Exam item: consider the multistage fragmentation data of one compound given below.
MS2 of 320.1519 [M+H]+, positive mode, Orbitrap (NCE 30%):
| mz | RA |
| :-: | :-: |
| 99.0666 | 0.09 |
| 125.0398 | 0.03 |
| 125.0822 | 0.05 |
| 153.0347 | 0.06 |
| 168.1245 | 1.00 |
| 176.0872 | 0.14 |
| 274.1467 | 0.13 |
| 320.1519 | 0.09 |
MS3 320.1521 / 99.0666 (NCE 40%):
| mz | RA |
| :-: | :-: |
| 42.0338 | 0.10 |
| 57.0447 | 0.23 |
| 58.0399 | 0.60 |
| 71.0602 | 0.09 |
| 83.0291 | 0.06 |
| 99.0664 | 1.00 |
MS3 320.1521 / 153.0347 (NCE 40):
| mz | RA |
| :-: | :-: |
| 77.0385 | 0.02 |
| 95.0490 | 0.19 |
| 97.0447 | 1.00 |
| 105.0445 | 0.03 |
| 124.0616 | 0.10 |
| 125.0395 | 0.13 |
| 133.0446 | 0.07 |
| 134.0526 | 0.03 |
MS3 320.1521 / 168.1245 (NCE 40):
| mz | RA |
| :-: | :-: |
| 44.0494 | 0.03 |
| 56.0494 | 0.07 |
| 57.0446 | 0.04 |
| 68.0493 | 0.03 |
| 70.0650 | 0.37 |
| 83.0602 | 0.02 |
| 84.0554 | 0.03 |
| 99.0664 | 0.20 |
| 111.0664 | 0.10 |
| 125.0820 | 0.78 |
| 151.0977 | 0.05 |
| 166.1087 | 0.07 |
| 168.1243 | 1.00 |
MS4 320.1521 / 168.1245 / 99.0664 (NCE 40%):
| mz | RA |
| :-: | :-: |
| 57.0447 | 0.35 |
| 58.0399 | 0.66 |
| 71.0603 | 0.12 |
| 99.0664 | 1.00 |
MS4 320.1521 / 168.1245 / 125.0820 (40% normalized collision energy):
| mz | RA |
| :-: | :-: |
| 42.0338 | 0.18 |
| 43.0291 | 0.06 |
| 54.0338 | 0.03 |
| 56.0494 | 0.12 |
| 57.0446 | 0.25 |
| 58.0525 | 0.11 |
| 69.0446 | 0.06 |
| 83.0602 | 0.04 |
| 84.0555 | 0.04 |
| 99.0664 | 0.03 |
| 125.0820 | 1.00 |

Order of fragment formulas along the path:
C15H19FN5O2+, minus C12H12FNO2 gives C3H7N4+
C15H19FN5O2+, minus C7H13N5 gives C8H6FO2+
C15H19FN5O2+, minus C8H5FO2 gives C7H14N5+, minus C4H7N gives C3H7N4+
C15H19FN5O2+, minus C8H5FO2 gives C7H14N5+, minus C2H5N gives C5H9N4+
formula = C15H18FN5O2
smiles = Cn1cnnc1N1CCN(C(C(=O)O)c2ccc(F)cc2)CC1
